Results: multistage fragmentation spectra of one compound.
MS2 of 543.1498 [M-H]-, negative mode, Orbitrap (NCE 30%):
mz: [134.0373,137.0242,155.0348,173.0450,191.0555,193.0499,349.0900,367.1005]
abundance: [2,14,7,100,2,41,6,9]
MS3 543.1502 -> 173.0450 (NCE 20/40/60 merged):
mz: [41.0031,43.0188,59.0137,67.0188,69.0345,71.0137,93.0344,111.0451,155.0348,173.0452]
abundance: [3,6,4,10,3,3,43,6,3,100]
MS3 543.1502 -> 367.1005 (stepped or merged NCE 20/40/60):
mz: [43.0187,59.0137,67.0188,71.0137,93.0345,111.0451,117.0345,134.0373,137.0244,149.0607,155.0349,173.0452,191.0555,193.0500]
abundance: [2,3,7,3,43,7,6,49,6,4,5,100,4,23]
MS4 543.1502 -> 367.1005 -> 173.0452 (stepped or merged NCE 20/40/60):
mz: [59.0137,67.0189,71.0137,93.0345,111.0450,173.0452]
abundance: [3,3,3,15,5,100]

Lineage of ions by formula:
C27H27O12- -(C20H18O7)-> C7H9O5-
Formula	C27H28O12
Class	Organic oxygen compounds > Organooxygen compounds > Alcohols and polyols
Smiles	COc1cc(C=CC(=O)OC2CC(O)(C(=O)O)CC(O)C2OC(=O)C=Cc2ccc(O)c(OC)c2)ccc1O
Name	4,5-Diferuloylquinic acid
Main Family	Asteraceae
